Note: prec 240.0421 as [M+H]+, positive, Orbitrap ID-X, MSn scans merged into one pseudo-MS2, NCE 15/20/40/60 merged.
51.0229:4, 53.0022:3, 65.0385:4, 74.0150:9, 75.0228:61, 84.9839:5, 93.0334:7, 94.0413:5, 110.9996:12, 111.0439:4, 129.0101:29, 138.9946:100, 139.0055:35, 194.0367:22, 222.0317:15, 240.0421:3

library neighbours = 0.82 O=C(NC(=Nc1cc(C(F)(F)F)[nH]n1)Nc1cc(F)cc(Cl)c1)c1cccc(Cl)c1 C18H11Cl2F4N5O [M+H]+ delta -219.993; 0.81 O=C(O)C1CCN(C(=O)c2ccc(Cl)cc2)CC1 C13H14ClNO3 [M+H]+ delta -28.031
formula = C11H10ClNO3
precursor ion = C11H11ClNO3+
fragments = 222.0317 C11H9ClNO2+; 194.0367 C10H9ClNO+; 138.9946 C7H4ClO+; 110.9996 C6H4Cl+; 75.0228 C6H3+; 74.0150 C6H2+; 53.0022 C3HO+; 51.0229 C4H3+
neutral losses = H2O (water) to 222.0317; CH2O2 (formic acid (or H2O + CO)) to 194.0367
smiles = O=C(NC1(C(=O)O)CC1)c1ccccc1Cl
